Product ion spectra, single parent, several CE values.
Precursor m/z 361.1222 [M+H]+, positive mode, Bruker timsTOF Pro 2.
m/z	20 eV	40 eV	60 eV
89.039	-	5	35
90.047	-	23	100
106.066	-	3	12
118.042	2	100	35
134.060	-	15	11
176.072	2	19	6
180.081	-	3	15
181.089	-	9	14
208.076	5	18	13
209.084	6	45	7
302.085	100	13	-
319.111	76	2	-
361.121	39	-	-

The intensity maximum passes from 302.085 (C16H16NO3S+) at low energy to 90.047 (C7H6+) at high energy.
- What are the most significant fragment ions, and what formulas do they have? 319.111 C16H19N2O3S+; 302.085 C16H16NO3S+; 208.076 C14H10NO+; 180.081 C13H10N+; 176.072 C10H10NO2+; 134.060 C8H8NO+; 118.042 C8H6O+; 106.066 C7H8N+
- Composition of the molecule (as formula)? C18H20N2O4S
- What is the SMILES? c1(CNC(C)=O)ccc(C(=O)Nc2ccc(S(=O)(=O)CC)cc2)cc1
- Name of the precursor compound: 4-(acetamidomethyl)-N-[4-(ethanesulfonyl)phenyl]benzamide
